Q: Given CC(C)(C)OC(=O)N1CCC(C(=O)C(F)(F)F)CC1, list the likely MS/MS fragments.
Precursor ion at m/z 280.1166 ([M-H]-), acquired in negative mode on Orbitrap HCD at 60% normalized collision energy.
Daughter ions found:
n 质荷比 相对强度 归属
1 160.057 4
2 140.051 3
3 139.043 2
4 138.035 13
5 120.045 4 C7H6NO-
6 118.029 2
7 92.050 2 C6H6N-
8 68.995 100 CF3-
9 57.034 3 C3H5O-
10 41.998 16 CNO-
